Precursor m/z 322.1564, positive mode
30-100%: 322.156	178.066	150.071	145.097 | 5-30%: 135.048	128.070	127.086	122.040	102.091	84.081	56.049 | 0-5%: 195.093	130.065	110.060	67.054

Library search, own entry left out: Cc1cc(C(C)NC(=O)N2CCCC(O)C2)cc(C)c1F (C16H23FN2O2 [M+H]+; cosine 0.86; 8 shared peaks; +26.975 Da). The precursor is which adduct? [M+H]+. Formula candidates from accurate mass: C8H22ClF2N7O2 (-0.1 ppm), C16H20FN3O3 (+0.8 ppm), C12H19N9S (+2.2 ppm), C11H21ClFN7O (+3.5 ppm); 19 CHNOPSFCl formulas within 5 ppm. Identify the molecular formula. C16H20FN3O3. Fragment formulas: 178.066 C10H9FNO+, 150.071 C9H9FN+, 145.097 C6H13N2O2+, 135.048 C8H6FN+, 128.070 C6H10NO2+, 127.086 C6H11N2O+, 122.040 C7H5FN+, 84.081 C5H10N+. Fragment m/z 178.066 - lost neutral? C6H12N2O2. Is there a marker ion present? 84.081 = tetrahydropyridinium (piperidine type). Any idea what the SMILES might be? c1ccc(F)cc1N1CC(NC(=O)N2CCC(O)CC2)CC1=O. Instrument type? Orbitrap ID-X. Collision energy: merged NCE 20/30/60.
